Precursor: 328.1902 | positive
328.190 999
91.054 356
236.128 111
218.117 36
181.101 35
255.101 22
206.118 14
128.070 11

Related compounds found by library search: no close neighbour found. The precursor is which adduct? [M+H]+. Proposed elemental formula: C20H25NO3. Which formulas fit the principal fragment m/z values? 236.128 C13H18NO3+, 218.117 C13H16NO2+, 91.054 C7H7+. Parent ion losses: C7H8 (toluene) to 236.128. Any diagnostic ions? 91.054 = benzyl/tropylium. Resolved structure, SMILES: C1C(CO)OC(COCc2ccccc2)CN1Cc1ccccc1. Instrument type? Orbitrap ID-X. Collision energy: NCE 20%.
